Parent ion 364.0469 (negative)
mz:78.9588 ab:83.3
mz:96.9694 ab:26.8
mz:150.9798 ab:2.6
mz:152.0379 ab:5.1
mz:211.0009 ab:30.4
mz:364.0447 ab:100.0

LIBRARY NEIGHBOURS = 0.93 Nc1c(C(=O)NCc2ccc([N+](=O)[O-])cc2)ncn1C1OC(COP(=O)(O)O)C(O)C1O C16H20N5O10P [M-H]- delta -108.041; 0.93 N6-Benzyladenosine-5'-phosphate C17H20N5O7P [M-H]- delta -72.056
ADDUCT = [M-H]-
FORMULA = C10H13FN5O7P
RDBE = 7
SMILES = OP(=O)(O)OCC1OC(n2cnc3c(N)nc(F)nc32)C(O)C1O
NAME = fludarabine phosphate
INSTRUMENT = Orbitrap ID-X
COLLISION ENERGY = NCE 20
